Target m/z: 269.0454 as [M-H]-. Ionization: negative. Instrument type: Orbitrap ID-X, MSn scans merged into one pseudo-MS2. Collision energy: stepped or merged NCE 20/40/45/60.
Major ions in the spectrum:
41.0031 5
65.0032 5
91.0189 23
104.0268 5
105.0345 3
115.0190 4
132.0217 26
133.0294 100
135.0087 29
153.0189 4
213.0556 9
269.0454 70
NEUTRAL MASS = 270.0528
PRECURSOR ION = C15H9O5-
FRAGMENTS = 135.0087 C7H3O3-; 133.0294 C8H5O2-; 132.0217 C8H4O2-
FORMULA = C15H10O5
RDBE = 11
CLASS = Phenylpropanoids and polyketides > Aurone flavonoids
NP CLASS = Shikimates and Phenylpropanoids / Flavonoids
GROUPS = ketone, phenol, benzene ring
SMILES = O=C1C(=Cc2ccc(O)c(O)c2)Oc2cc(O)ccc21
NAME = Sulfuretin
